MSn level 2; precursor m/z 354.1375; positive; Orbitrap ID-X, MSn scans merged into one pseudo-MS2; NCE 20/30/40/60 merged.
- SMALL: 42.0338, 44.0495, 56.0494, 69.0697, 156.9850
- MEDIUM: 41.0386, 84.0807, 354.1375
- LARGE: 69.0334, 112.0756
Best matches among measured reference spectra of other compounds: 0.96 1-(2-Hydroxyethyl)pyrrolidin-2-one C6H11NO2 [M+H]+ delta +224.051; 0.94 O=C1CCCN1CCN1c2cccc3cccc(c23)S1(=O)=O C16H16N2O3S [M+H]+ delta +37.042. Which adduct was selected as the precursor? [M+H]+. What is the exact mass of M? 353.1306. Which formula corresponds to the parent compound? C17H21ClFN3O2. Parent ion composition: C17H22ClFN3O2+. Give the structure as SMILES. O=C1CCCN1CCN1CCN(C(=O)c2ccc(Cl)cc2F)CC1.
